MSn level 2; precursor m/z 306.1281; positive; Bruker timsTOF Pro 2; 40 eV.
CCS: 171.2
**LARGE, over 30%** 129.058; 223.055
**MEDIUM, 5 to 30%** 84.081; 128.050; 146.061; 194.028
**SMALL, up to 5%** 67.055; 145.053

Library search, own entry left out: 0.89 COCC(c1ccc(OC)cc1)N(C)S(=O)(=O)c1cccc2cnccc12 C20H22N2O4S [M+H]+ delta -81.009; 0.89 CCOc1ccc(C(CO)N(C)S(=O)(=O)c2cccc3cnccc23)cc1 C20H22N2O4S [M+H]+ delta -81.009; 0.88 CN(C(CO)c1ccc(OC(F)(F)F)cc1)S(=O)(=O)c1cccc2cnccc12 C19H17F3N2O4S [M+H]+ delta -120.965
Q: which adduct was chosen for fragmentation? [M+H]+
Anyone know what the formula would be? C15H19N3O2S
Can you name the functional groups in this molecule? primary amine; sulfonamide; benzene ring; pyridine
Assigned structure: n1ccc2c(S(=O)(=O)N(C)C3(CN)CCC3)cccc2c1
Q: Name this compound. N-[1-(aminomethyl)cyclobutyl]-N-methylisoquinoline-5-sulfonamide
